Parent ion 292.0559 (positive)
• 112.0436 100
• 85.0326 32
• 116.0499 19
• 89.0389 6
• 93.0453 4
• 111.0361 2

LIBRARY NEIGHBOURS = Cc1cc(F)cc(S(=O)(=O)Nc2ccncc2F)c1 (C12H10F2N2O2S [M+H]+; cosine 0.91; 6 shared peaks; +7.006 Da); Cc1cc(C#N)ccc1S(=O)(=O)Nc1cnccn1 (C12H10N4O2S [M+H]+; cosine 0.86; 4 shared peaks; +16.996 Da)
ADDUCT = [M+H]+
FORMULA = C13H10FN3O2S
SMILES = Cc1ccc(C#N)cc1S(=O)(=O)Nc1ccncc1F
INSTRUMENT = Bruker timsTOF Pro 2
COLLISION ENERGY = 40 eV
CCS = 168.8
